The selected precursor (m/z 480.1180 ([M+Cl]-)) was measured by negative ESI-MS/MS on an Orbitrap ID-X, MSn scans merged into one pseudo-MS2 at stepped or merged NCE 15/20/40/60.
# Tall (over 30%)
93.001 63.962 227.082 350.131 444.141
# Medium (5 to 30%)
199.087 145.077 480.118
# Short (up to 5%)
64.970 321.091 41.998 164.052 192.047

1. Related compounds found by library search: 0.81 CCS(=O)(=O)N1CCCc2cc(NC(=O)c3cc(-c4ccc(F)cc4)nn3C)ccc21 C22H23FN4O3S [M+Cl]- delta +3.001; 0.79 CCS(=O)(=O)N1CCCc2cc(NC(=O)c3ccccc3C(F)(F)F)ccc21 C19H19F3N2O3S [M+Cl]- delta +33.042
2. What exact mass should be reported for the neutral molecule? 445.1472
3. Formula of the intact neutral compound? C22H24FN3O4S
4. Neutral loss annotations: ClH (hydrogen chloride) to 444.141
5. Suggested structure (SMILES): C1C(=O)N(c2ccc(F)cc2)CC1C(=O)Nc1ccc2c(c1)CCCN2S(=O)(=O)CC
